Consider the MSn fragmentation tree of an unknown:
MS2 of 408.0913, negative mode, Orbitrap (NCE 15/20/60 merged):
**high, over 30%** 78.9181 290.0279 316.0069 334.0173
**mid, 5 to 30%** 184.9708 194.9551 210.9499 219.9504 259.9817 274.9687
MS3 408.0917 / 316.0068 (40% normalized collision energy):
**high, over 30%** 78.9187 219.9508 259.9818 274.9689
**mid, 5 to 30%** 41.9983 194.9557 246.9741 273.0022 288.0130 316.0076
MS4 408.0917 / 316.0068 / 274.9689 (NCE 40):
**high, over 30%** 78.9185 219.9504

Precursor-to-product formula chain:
C18H23BrN3O3-, minus C4H12O2 gives C14H11BrN3O-, minus C3H5 gives C11H6BrN3O-
adduct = [M-H]-
formula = C18H24BrN3O3
smiles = C(=O)(OC(C)(C)C)N1C2CCC(C2)C1C(=O)Nc1ccc(Br)cc1N
